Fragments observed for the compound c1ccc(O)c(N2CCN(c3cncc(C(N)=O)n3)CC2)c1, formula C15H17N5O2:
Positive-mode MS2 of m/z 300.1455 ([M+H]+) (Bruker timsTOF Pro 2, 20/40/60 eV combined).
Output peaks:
strong (>30%): 120.047 201.103 202.110 255.124 [C14H15N4O+] 300.146 [C15H18N5O2+]
medium (5-30%): 133.053 [C6H5N4+] 134.066 165.077 [C7H9N4O+] 173.072 187.087 228.113 283.119 [C15H15N4O2+]
Collision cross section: 165.9
